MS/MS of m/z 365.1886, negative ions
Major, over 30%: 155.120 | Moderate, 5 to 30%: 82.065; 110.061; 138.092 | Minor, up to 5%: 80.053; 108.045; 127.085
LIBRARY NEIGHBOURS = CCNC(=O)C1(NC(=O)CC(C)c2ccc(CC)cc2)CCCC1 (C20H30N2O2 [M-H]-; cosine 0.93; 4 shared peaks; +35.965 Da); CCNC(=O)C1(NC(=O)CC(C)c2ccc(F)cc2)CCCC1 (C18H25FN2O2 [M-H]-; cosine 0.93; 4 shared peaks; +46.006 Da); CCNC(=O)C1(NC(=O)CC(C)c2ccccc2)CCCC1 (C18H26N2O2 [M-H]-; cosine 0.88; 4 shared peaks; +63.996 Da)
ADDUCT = [M+HCOO]-
NEUTRAL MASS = 320.1900
CANDIDATE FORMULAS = C19H29O2P (-0.4 ppm), C20H29ClO (-0.9 ppm), C18H25FN2O2 (+1.2 ppm), C11H22F2N8O (+6.0 ppm), C14H21FN8 (+9.6 ppm); 18 CHNOPSFCl formulas within 10 ppm
FORMULA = C18H25FN2O2
FRAGMENTS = 155.120 C8H15N2O-; 138.092 C8H12NO-; 110.061 C6H8NO-; 82.065 C5H8N-
SMILES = CCNC(=O)C1(NC(=O)CC(C)c2cccc(F)c2)CCCC1
INSTRUMENT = Bruker timsTOF Pro 2
COLLISION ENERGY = 60 eV
CCS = 186.3
